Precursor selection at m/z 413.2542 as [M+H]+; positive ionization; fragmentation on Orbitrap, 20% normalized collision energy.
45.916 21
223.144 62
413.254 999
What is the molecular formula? C23H32N4O3. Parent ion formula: C23H33N4O3+. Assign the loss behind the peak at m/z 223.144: C11H14N2O. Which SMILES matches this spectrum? CN1CC2(CC3CCC(C2)N3CC(=O)N2CCN(c3ccccc3)CC2)OCC1=O.
